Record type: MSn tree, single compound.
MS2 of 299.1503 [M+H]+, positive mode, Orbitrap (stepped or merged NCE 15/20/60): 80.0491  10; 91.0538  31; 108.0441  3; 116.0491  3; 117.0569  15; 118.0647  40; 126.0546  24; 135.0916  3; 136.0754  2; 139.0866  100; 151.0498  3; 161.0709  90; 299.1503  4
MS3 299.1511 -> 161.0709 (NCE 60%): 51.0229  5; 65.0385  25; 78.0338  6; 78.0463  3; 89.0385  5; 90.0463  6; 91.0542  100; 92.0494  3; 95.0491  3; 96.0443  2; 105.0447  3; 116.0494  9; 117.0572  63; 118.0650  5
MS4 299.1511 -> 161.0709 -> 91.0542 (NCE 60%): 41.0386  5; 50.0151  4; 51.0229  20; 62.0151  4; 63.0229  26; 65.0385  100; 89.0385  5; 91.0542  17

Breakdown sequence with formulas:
C16H19N4O2+ -(C7H10N2O)-> C9H9N2O+
Question: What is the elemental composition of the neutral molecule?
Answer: C16H18N4O2
Question: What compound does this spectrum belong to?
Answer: 1-(6-cyclopropylpyridin-2-yl)-3-methyl-3-[(6-oxo-1,6-dihydropyridin-2-yl)methyl]urea
Question: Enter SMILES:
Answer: CN(Cc1cccc(=O)[nH]1)C(=O)Nc1cccc(C2CC2)n1
